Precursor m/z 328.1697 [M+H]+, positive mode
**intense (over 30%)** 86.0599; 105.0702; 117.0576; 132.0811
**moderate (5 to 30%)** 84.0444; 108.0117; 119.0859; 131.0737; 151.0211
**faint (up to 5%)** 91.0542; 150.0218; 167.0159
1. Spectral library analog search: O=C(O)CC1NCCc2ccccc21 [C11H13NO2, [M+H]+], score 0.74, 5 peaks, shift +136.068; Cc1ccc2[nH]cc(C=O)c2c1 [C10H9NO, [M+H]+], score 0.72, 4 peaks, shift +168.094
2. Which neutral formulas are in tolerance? C15H22F5NO (+0.8 ppm), C15H25N3O3S (+2.3 ppm), C9H26N7O2PS (+5.5 ppm), C15H22FN3O4 (+9.1 ppm), C20H25NOS (-10.0 ppm); 35 CHNOPSFCl formulas within 10 ppm
3. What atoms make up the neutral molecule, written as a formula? C15H25N3O3S
4. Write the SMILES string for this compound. Cc1ccc(C(CNS(=O)(=O)N2CCOCC2)N(C)C)cc1
5. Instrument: Bruker timsTOF Pro 2
6. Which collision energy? 40 eV
7. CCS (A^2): 177.1
